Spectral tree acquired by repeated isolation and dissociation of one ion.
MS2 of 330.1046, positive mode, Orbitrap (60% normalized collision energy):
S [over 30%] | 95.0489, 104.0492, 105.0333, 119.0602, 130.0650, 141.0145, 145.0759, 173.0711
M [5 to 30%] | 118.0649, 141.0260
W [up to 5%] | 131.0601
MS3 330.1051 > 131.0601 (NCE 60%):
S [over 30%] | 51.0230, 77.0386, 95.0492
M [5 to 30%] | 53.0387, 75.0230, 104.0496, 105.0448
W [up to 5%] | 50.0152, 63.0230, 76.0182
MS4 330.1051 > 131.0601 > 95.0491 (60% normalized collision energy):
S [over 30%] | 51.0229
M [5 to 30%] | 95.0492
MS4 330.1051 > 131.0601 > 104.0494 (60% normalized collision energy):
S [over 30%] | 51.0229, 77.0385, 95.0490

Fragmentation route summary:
C17H14F2N3O2+ -(C9H7F2NO2)-> C8H7N2+ -(CHN)-> C7H6N+
1. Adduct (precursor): [M+H]+
2. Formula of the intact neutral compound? C17H13F2N3O2
3. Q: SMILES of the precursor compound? O=C(NCCc1nnc(-c2ccccc2)o1)c1ccc(F)c(F)c1
